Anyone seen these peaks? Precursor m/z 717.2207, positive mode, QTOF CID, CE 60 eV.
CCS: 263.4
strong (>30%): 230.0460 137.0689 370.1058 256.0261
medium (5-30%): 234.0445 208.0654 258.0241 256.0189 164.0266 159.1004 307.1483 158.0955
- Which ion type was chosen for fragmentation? [2M+Na]+
- formula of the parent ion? C32H36Cl2N10NaO4+
- Formula: C16H18ClN5O2
- Detected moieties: amide; urea; benzene ring; pyrazole; aryl chloride
- Candidate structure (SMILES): C=CCNC(=O)CNC(=O)Nc1nn(-c2ccccc2Cl)cc1C
